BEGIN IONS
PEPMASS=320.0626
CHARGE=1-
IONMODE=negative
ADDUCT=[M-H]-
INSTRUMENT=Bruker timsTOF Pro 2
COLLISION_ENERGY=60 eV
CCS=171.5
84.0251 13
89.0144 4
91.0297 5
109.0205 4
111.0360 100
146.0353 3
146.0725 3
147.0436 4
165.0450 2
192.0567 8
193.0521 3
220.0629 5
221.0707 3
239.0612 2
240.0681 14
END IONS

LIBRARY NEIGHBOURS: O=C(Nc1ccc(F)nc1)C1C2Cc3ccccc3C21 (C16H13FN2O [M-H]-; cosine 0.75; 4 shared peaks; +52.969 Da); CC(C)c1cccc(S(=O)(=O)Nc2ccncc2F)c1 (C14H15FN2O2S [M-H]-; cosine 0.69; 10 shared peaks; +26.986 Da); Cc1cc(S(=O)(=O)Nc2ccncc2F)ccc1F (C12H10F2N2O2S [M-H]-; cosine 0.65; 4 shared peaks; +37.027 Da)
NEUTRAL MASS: 321.0696
CANDIDATE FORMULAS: C14H16N3O2PS (-0.6 ppm), C13H12FN5O2S (+0.9 ppm), C8H21ClN3O4PS (+6.2 ppm), C13H17F2NO2S2 (+9.3 ppm); 71 CHNOPSFCl formulas within 10 ppm
FORMULA: C13H12FN5O2S
FRAGMENTS: 111.0360 C5H4FN2-; 109.0205 C5H2FN2-; 91.0297 C5H3N2-; 89.0144 C5HN2-
SMILES: Cc1nn(C)c2ncc(S(=O)(=O)Nc3ccc(F)cn3)cc12
NAME: N-(5-fluoropyridin-2-yl)-1,3-dimethyl-1H-pyrazolo[3,4-b]pyridine-5-sulfonamide
